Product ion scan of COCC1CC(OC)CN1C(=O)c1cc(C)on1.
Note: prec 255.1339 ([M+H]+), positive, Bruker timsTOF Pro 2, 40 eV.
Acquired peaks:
Peak m/z|int [%]|annotation
80.050|9|C5H6N+
82.042|2|C5H6O+
82.065|3|C5H8N+
84.045|4|C4H6NO+
94.065|2|C6H8N+
97.066|6|C6H9O+
98.061|2|C5H8NO+
108.045|14|C6H6NO+
110.025|100|C5H4NO2+
149.071|3|C8H9N2O+
167.046|2|C7H7N2O3+
191.082|3|C10H11N2O2+
223.108|8|C11H15N2O3+
CCS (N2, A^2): 153.0
